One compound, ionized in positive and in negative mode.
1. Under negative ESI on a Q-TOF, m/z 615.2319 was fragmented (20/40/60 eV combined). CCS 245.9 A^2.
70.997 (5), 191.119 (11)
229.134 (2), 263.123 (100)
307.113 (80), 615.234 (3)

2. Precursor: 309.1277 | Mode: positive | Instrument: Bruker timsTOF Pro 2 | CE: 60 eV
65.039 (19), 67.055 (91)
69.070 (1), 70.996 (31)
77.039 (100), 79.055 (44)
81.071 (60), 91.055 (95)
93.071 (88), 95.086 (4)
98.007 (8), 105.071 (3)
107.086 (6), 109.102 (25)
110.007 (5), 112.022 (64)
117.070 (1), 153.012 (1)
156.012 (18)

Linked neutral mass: 308.1196 from 615.2319 as [2M-H]-; 308.1204 from 309.1277 as [M+H]+
- What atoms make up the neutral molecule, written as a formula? C15H20N2O3S
- For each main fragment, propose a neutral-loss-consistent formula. from the [M+H]+ precursor, 112.022 C5H6NS+, 93.071 C7H9+, 91.055 C7H7+, 77.039 C6H5+, 67.055 C5H7+
- SMILES: CC1CC2CC2CC1C(=O)NCc1nc(CC(=O)O)cs1
